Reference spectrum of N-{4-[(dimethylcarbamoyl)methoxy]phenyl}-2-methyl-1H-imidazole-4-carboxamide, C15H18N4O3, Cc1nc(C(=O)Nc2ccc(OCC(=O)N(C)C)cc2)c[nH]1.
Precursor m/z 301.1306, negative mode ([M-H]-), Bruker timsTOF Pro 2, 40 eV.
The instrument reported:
high at m/z 107.0380.
mid at m/z 108.0324 [C5H4N2O-] 134.0252 [C7H4NO2-] 215.0708.
low at m/z 80.0376 [C4H4N2-].
